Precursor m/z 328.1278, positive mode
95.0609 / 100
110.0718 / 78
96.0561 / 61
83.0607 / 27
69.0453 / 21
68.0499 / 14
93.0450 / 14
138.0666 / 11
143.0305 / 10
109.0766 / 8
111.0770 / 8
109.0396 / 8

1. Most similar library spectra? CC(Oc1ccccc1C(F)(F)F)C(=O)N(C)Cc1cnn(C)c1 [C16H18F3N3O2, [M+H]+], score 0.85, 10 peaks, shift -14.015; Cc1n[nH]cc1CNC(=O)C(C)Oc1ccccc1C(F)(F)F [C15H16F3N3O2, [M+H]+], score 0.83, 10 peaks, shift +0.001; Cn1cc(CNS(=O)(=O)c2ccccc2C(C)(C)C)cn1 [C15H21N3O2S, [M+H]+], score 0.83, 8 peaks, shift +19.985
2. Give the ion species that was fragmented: [M+H]+
3. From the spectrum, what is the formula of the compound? C15H16F3N3O2
4. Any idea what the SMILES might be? CC(Oc1ccccc1C(F)(F)F)C(=O)NCc1cnn(C)c1
5. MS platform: Bruker timsTOF Pro 2
6. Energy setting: 60 eV
7. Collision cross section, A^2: 174.3
